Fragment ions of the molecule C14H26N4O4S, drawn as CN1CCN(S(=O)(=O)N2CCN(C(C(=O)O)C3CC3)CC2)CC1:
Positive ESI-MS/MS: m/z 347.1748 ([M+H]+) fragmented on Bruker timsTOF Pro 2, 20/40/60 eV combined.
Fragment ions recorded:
97.076|12 C5H9N2+; 99.092|31 C5H11N2+; 139.123|10 C8H15N2+; 149.038|5 C4H9N2O2S+; 163.054|100 C5H11N2O2S+; 247.075|7 C9H15N2O4S+; 249.139|6 C9H21N4O2S+; 347.175|32 C14H27N4O4S+
CCS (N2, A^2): 180.2
